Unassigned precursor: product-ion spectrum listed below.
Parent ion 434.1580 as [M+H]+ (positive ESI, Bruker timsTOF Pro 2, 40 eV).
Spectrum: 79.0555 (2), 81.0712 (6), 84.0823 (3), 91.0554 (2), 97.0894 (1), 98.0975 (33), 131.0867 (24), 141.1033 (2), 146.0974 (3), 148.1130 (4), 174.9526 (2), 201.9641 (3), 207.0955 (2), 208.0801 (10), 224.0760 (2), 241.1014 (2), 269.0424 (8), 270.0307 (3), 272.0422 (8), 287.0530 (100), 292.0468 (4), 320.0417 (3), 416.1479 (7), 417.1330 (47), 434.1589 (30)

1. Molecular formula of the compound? C21H27N3O3S2
2. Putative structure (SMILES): CC1Cc2ccccc2CN1S(=O)(=O)c1ccsc1C(=O)NCC1CCCCN1
